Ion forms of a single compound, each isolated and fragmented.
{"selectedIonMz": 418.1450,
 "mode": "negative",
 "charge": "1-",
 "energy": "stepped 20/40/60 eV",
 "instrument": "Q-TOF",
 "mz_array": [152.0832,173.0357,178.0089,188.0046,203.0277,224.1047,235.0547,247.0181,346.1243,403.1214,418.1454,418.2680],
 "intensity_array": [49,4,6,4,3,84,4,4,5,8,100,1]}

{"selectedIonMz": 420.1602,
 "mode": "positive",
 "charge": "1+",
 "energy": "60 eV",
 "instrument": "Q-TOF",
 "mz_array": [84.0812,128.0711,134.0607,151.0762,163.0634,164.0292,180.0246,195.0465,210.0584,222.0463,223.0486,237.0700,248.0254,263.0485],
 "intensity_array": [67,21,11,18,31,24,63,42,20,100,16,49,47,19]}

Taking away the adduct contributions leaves 419.1523 from 418.1450 as [M-H]-, 419.1529 from 420.1602 as [M+H]+.
Which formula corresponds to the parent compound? C20H25N3O5S. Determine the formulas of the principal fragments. from the [M-H]- precursor, 403.1214 C19H21N3O5S-, 346.1243 C17H20N3O3S-, 247.0181 C11H7N2O3S-, 235.0547 C11H11N2O2S-, 203.0277 C10H7N2OS-. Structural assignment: CCOC(=O)N1CCC(C(=O)Nc2nc(-c3ccc(OC)cc3OC)cs2)CC1.
